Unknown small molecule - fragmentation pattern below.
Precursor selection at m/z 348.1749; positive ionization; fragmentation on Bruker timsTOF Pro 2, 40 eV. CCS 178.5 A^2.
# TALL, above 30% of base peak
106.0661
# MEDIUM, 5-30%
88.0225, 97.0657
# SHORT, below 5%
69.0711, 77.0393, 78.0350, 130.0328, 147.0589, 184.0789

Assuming [M+H]+, what neutral mass results? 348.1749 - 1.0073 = 347.1676 Da.
Accurate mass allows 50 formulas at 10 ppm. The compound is C18H25N3O2S (+2.5 ppm, 8 rings plus double bonds).
How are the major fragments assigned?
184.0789 C9H14NOS+, loss of C9H12N2O
147.0589 C5H11N2OS+, loss of C13H15NO
130.0328 C5H8NOS+, loss of C13H18N2O
106.0661 C7H8N+, loss of C11H18N2O2S
97.0657 C6H9O+, loss of C12H17N3OS
88.0225 C3H6NS+, loss of C15H20N2O2
Here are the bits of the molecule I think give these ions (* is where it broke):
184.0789 *C1CSCN1C(=O)C1CCCC1
147.0589 *N(C)C(=O)C1CSCN1*
106.0661 *CCc1ccncc1
97.0657 *C(=O)C1CCCC1
The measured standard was 3-cyclopentanecarbonyl-N-methyl-N-[2-(pyridin-4-yl)ethyl]-1,3-thiazolidine-4-carboxamide (C18H25N3O2S), SMILES C1CCCC1C(=O)N1CSCC1C(=O)N(C)CCc1ccncc1.
